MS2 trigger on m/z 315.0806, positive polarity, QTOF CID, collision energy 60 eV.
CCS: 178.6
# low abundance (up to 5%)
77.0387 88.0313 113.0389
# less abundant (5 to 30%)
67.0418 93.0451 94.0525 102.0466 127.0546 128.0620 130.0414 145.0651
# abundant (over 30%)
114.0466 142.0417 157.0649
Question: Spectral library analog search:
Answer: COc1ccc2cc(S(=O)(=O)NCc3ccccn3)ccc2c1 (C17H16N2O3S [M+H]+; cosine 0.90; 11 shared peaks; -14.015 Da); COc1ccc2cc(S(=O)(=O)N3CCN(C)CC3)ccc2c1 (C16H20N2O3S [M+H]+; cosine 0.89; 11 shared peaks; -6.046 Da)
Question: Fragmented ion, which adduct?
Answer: [M+H]+
Question: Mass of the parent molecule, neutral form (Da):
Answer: 314.0725
Question: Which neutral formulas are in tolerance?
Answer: C16H11F5O (+1.0 ppm), C16H14N2O3S (+2.6 ppm), C12H18F3O2PS (+5.1 ppm), C9H14F3N4O3P (-7.1 ppm); 68 CHNOPSFCl formulas within 10 ppm
Question: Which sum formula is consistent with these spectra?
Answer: C16H14N2O3S
Question: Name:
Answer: 6-methoxy-N-(pyridin-4-yl)naphthalene-2-sulfonamide
Question: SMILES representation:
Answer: COc1ccc2cc(S(=O)(=O)Nc3ccncc3)ccc2c1
